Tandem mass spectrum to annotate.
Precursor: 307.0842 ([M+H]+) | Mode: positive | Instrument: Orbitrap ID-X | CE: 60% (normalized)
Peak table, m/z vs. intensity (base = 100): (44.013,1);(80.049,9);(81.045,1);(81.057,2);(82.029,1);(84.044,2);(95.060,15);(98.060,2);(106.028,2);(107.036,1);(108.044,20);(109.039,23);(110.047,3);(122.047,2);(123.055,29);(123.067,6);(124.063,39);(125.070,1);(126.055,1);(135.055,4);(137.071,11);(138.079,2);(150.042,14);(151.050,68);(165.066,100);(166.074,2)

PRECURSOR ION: C15H16ClN2O3+
FRAGMENTS: 165.066 C8H9N2O2+; 151.050 C7H7N2O2+; 124.063 C6H8N2O+; 123.055 C6H7N2O+; 109.039 C5H5N2O+
FORMULA: C15H15ClN2O3
SMILES: Cc1cc(Cl)ccc1OCC(=O)Nc1ccc(OC)nc1
